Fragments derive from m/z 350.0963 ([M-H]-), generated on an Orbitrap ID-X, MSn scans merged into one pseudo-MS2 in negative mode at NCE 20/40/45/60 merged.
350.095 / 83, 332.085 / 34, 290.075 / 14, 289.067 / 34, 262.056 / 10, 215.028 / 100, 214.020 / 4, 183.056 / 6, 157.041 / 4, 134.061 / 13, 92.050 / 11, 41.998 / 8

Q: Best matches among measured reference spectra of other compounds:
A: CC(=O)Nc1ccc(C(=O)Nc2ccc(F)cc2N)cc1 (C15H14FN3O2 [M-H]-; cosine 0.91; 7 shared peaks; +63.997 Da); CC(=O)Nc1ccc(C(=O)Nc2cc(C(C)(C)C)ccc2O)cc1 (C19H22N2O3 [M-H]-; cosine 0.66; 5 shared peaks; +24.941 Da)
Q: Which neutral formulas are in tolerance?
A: C11H18F5N3O2S (-1.2 ppm), C19H17N3O2S (-1.6 ppm), C11H19ClFN7OS (-2.4 ppm), C11H25Cl2FN3O2P (-2.8 ppm), C10H16F2N7O3P (+4.4 ppm); 44 CHNOPSFCl formulas within 5 ppm
Q: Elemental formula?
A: C19H17N3O2S
Q: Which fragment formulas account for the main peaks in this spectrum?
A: 332.085 C19H14N3OS-, 290.075 C17H12N3S-, 262.056 C16H10N2S-, 215.028 C11H7N2OS-, 157.041 C9H5N2O-, 134.061 C8H8NO-, 92.050 C6H6N-, 41.998 CNO-
Q: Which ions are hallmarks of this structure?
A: 41.998 = cyanate
Q: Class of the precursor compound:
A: Benzene and substituted derivatives / Anilides
Q: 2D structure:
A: CC(=O)Nc1ccc(C(=O)Nc2cc(-c3cccs3)ccc2N)cc1
Q: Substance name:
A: 4-(Acetylamino)-N-[2-amino-5-(2-thienyl)phenyl]benzamide
